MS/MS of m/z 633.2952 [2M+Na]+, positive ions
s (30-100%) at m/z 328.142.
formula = C19H19N3O
rdbe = 12
instrument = Bruker timsTOF Pro 2
collision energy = 20 eV
ccs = 261.5
